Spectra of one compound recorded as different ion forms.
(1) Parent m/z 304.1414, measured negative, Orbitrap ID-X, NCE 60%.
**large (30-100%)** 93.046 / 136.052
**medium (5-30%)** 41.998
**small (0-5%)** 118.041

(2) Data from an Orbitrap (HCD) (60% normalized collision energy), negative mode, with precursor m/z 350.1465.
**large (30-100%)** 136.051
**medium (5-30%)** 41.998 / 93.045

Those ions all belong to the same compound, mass 305.1487 from 304.1414 as [M-H]-, 305.1483 from 350.1465 as [M+HCOO]-.
- Write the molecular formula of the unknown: C14H19N5O3
- Label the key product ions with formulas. from the [M-H]- precursor, 136.052 C6H6N3O-; 118.041 C6H4N3-; 93.046 C5H5N2-; 41.998 CNO-
- Molecule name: 5-{[(1-propanoylpyrrolidin-3-yl)carbamoyl]amino}pyridine-2-carboxamide
- What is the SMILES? CCC(=O)N1CCC(NC(=O)Nc2ccc(C(N)=O)nc2)C1
